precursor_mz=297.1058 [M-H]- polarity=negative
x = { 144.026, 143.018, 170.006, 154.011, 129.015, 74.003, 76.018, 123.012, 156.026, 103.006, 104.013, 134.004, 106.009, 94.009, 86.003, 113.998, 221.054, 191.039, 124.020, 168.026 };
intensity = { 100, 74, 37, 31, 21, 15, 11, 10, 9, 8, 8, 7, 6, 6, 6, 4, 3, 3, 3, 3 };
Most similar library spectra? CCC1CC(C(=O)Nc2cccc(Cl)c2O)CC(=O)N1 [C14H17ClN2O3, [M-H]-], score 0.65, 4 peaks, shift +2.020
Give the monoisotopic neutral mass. 298.1129
What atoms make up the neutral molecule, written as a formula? C14H16F2N2O3
Can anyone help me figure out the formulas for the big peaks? 170.006 C7H2F2NO2-; 144.026 C6H4F2NO-; 143.018 C6H3F2NO-
Best-matching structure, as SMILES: c1(F)cc(F)cc(NC(=O)C2(C)CCN(C(C)=O)C2)c1O
Library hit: 1-acetyl-N-(3,5-difluoro-2-hydroxyphenyl)-3-methylpyrrolidine-3-carboxamide
Instrument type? Bruker timsTOF Pro 2
Energy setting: 60 eV
CCS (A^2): 177.3
